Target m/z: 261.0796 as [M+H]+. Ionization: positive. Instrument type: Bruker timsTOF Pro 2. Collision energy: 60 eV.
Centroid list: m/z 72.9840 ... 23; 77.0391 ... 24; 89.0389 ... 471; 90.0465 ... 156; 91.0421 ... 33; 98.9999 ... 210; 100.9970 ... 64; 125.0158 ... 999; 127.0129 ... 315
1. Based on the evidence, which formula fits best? C14H13ClN2O
2. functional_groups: amide, aniline nitrogen, benzene ring, aryl chloride
3. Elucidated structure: NC(=O)c1ccc(NCc2ccc(Cl)cc2)cc1
4. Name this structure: 4-{[(4-chlorophenyl)methyl]amino}benzamide
